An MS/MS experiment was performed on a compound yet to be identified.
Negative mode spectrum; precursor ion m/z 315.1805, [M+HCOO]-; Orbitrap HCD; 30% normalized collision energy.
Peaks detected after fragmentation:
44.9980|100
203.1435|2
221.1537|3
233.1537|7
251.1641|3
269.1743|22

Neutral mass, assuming [M+HCOO]-: 315.1805 - 44.9982 = 270.1823 Da.
With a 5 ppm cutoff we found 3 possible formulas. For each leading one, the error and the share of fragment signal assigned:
C16H27FS +2.0 ppm, 82%
C8H23FN6O3 +2.7 ppm, 77%
C15H26O4 -3.0 ppm, 93%
Second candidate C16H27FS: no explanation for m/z 251.1641. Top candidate C15H26O4: C15H23O3-.
Consensus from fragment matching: C15H26O4 (-3.0 ppm error, RDBE 3).
Explaining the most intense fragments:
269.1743 C15H25O4-, loss of formic acid from the adduct (CH2O2)
233.1537 C15H21O2-, loss of CH6O4
NPClassifier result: Terpenoids; Sesquiterpenoids
From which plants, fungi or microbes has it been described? Aspergillus ustus
It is 12-Hydroxy-6-epi-albrassitriol, C15H26O4; SMILES string CC1(C)CCCC2(C)C1C(O)C=C(CO)C2(O)CO.
